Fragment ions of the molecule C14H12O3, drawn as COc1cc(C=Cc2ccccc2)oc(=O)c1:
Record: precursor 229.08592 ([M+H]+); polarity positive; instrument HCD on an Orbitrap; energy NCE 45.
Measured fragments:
mz,intensity
68.99665,17
103.05370,38
131.04855,100
141.06934,75
152.06157,14
153.06947,10
155.04831,10
168.05633,24
169.06430,21
183.07996,15
186.06700,15
201.09076,15
